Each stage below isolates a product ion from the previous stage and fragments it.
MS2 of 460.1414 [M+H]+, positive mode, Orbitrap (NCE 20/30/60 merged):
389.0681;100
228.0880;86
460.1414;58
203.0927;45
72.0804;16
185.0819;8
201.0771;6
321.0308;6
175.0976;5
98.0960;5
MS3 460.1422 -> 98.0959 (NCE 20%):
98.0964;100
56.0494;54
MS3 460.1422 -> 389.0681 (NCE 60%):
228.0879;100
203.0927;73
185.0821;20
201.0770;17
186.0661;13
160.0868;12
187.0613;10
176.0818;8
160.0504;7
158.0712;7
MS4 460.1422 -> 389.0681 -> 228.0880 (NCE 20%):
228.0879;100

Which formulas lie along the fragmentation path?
C21H24Cl2N7O+ -(C15H12Cl2N6O)-> C6H12N+
C21H24Cl2N7O+ -(C4H9N)-> C17H15Cl2N6O+ -(C6H5Cl2N)-> C11H10N5O+
Q: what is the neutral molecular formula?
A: C21H23Cl2N7O
Q: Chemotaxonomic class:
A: Diazinanes / Piperazines
Q: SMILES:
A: CCN1CCN(c2ncc(-c3cc(=O)nc(Nc4cc(Cl)cc(Cl)c4)[nH]3)c(C)n2)CC1
